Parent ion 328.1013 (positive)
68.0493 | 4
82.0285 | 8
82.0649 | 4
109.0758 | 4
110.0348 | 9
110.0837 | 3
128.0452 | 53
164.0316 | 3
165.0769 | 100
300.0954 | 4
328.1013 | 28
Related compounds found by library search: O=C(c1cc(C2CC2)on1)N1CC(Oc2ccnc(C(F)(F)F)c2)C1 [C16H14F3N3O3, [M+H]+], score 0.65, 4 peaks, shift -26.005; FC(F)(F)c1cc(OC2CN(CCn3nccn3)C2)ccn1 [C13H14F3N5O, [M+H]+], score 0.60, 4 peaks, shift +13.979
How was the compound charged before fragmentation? [M+H]+
Which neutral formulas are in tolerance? C9H17F4NO7 (-0.3 ppm), C13H12F3N5O2 (-0.9 ppm), C14H16F2N3O2P (-2.4 ppm), C10H22ClN5OS2 (-4.3 ppm); 30 CHNOPSFCl formulas within 5 ppm
Top-ranked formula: C13H12F3N5O2
Structural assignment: Cn1cc(C(=O)N2CC(Oc3ccnc(C(F)(F)F)c3)C2)nn1
Which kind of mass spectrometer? Orbitrap ID-X
CE: 15% (normalized)
